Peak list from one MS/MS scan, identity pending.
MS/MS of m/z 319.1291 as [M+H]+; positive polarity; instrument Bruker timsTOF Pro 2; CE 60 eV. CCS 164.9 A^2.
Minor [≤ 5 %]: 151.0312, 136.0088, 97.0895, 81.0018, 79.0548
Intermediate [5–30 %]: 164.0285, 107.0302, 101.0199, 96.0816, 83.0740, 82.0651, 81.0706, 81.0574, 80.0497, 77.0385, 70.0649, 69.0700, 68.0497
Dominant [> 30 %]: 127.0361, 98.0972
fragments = 127.0361 C7H5F2+, 98.0972 C6H12N+, 96.0816 C6H10N+, 82.0651 C5H8N+, 81.0574 C5H7N+, 70.0649 C4H8N+, 69.0700 C5H9+, 68.0497 C4H6N+
diagnostic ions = 77.0385 = phenyl
formula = C14H20F2N2O2S
rdbe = 5
smiles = CC1CN(S(C)(=O)=O)CCC1NCc1cc(F)ccc1F
